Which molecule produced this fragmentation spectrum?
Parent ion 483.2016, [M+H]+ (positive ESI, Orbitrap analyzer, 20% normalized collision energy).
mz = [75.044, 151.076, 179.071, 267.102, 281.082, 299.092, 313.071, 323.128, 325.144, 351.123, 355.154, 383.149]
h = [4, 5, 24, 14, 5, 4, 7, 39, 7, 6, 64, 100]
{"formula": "C27H30O8", "smiles": "CC=C(C)C(=O)OC1c2cc3c(c4c2C2(CO4)C(=O)C(OC)=C(OC)C=C2CC(C)C1C)OCO3", "name": "Heteroclitin D", "reported_from": "Kadsura heteroclita, Kadsura interior, Schisandra arisanensis, among others"}
